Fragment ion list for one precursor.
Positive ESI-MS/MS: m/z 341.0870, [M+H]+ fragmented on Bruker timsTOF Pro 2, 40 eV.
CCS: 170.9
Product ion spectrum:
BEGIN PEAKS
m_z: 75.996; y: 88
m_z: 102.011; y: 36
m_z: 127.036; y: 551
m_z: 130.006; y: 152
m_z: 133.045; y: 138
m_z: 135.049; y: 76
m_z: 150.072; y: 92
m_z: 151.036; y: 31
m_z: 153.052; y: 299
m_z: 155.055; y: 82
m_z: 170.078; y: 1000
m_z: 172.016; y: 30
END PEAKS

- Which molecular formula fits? C16H15ClF2N2O2
- Top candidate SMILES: Cc1noc(Cl)c1CCC(=O)NC1CC1c1c(F)cccc1F
